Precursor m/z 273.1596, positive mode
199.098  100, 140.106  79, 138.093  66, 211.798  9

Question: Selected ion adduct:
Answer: [M+H-CH3OH]+
Question: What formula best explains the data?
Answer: C17H24N2O3
Question: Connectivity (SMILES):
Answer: COC(CN1CCC(c2nc3cccc(C)c3o2)CC1)OC
Question: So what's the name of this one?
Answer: 2-[1-(2,2-dimethoxyethyl)piperidin-4-yl]-7-methyl-1,3-benzoxazole
Question: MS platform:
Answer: Bruker timsTOF Pro 2
Question: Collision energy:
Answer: 40 eV
Question: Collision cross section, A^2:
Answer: 163.0
